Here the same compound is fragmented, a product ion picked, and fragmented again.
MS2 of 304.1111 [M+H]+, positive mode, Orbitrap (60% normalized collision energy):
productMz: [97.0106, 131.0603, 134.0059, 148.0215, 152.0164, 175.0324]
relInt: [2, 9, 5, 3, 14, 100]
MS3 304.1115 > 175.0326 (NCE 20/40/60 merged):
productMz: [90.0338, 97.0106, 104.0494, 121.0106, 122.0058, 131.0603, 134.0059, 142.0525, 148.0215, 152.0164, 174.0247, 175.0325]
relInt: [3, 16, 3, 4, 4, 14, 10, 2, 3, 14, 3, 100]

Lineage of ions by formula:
C15H18N3O2S+ -(C6H11NO2)-> C9H7N2S+
State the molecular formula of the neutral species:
C15H17N3O2S
Q: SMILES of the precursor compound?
O=C(NCc1nccnc1-c1ccsc1)OC1CCCC1
